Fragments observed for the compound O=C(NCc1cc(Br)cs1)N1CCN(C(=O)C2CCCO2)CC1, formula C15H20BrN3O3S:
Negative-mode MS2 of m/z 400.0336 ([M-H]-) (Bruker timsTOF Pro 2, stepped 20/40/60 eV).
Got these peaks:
intense (over 30%): 160.906 [C4H2BrS-],183.110,183.115 [C9H15N2O2-],400.035 [C15H19BrN3O3S-]. moderate (5 to 30%): 78.920 [Br-],114.056 [C5H8NO2-],215.914 [C6H3BrNOS-].
